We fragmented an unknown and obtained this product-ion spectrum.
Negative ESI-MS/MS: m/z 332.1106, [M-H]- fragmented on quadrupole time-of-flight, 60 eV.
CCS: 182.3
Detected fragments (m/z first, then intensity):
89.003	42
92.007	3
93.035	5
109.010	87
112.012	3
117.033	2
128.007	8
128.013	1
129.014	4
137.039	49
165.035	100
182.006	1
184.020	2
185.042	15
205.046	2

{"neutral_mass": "333.1176", "precursor_ion": "C18H16F2NO3-", "fragments": "165.035 C12H5O-; 112.012 C6H2F2-; 109.010 C6H2FO-; 93.035 C6H5O-; 92.007 C6HF-", "formula": "C18H17F2NO3", "rdbe": "10", "groups": "amide, alcohol, benzene ring, aryl fluoride", "smiles": "Fc1cc(C(=O)NCC2(O)CCC2)cc(F)c1Oc1ccccc1", "name": "3,5-difluoro-N-[(1-hydroxycyclobutyl)methyl]-4-phenoxybenzamide"}
